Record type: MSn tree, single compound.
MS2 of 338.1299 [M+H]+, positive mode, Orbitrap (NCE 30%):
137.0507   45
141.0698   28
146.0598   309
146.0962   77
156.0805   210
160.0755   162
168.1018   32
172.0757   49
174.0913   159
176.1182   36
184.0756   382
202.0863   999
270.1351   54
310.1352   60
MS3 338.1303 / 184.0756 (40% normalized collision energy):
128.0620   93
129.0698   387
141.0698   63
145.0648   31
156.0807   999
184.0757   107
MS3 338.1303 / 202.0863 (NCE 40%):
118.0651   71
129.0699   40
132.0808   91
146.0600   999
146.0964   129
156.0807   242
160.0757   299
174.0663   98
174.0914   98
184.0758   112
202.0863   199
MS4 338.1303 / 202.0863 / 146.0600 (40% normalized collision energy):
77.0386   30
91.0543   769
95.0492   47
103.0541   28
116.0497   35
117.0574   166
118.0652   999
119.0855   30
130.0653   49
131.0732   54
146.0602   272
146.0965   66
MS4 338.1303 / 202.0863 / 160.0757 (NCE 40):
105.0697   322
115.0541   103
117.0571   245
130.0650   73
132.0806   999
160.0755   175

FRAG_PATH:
C19H17FN3O2+, minus C7H7FN2O gives C12H10NO+
FORMULA: C19H16FN3O2
SMILES: O=C1Cc2cc(CCCc3nc(-c4ccc(F)cc4)no3)ccc2N1
